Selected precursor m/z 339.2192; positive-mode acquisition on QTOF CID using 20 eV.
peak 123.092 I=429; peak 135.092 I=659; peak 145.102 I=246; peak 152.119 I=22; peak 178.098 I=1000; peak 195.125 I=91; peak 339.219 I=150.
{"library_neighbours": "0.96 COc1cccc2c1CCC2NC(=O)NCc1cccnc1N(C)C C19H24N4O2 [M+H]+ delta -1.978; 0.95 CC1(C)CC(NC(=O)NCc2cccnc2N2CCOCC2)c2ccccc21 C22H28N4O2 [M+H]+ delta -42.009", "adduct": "[M+H]+", "neutral_mass": "338.2107", "formula": "C20H26N4O", "fragments": "178.098 C9H12N3O+, 135.092 C8H11N2+, 123.092 C7H11N2+", "smiles": "Cc1ccc2c(c1)C(NC(=O)NCc1cccnc1N(C)C)CCC2", "name": "3-{[2-(dimethylamino)pyridin-3-yl]methyl}-1-(7-methyl-1,2,3,4-tetrahydronaphthalen-1-yl)urea"}
